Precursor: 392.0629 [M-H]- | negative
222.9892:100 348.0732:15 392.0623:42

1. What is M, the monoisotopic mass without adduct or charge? 393.0705
2. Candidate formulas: C18H19NO5S2 (-0.7 ppm), C18H11N5O6 (-1.9 ppm), C16H16ClF4N3S (+3.1 ppm), C11H17ClFN9S2 (-4.9 ppm), C8H17F5N3O7P (-5.7 ppm); 180 CHNOPSFCl formulas within 10 ppm
3. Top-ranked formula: C18H19NO5S2
4. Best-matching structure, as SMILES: CC1C(C(=O)O)CCCN1C(=O)c1ccc(S(=O)(=O)c2ccccc2)s1
5. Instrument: Bruker timsTOF Pro 2
6. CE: 20 eV
7. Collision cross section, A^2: 193.6
